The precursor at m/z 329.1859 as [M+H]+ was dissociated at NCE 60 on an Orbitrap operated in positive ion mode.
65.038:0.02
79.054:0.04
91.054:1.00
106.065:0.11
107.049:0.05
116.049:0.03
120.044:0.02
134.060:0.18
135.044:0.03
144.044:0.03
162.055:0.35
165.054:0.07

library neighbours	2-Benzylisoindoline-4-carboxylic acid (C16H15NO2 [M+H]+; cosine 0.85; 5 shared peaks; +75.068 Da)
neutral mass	328.1787
candidate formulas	C19H24N2O3 (-0.2 ppm), C15H28F3O2P (+2.2 ppm), C16H25FN2O4 (-3.7 ppm); 17 CHNOPSFCl formulas within 5 ppm
formula	C19H24N2O3
fragments	165.054 C9H9O3+; 162.055 C9H8NO2+; 144.044 C9H6NO+; 134.060 C8H8NO+; 107.049 C7H7O+; 106.065 C7H8N+; 91.054 C7H7+; 79.054 C6H7+
diagnostic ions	91.054 = benzyl/tropylium
smiles	CC(CCc1ccccc1)NCC(O)c1ccc(O)c(C(N)=O)c1
name	labetalol
